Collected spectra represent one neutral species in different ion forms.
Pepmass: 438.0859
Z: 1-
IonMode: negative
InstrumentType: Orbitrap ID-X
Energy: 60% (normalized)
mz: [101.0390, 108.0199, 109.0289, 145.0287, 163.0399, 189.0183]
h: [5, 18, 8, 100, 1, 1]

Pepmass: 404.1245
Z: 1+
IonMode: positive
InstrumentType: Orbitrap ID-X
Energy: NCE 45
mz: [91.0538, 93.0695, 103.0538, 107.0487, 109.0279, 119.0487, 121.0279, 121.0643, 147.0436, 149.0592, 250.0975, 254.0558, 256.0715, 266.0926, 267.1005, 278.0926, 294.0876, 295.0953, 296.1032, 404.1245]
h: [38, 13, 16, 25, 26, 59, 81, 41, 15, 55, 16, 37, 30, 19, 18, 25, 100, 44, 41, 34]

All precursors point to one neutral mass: 403.1165 from 438.0859 as [M+Cl]-; 403.1172 from 404.1245 as [M+H]+.
1. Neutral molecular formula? C22H17N3O5
2. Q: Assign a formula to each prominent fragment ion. from the [M+H]+ precursor, 294.0876 C16H12N3O3+; 149.0592 C9H9O2+; 121.0643 C8H9O+; 121.0279 C7H5O2+; 119.0487 C8H7O+
3. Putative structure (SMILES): C1(Cn2cc(NC(=O)c3cc(=O)c4ccccc4o3)cn2)COc2ccccc2O1
